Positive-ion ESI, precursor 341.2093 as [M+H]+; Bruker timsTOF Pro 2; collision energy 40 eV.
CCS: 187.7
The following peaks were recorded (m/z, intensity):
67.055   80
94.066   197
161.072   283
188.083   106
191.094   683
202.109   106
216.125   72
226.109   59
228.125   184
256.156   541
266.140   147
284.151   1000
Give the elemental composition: C18H24N6O. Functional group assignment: amide; aniline nitrogen; piperidine; pyrazole. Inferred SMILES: Cc1cc(C)n(-c2ccc(N3CCCC(C(=O)NC4CC4)C3)nn2)n1.
